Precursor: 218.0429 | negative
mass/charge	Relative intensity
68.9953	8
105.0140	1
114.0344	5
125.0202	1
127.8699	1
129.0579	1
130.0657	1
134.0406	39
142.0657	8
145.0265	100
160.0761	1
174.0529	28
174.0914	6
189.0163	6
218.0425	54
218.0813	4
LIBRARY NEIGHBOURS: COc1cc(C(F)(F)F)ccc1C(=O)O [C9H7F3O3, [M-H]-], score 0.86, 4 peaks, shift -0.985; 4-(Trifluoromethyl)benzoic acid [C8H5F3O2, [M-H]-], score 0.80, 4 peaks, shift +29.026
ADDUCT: [M-H]-
NEUTRAL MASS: 219.0507
FORMULA: C9H8F3NO2
SMILES: O=C(O)CNc1ccccc1C(F)(F)F
INSTRUMENT: Orbitrap ID-X
COLLISION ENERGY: stepped or merged NCE 20/30/60
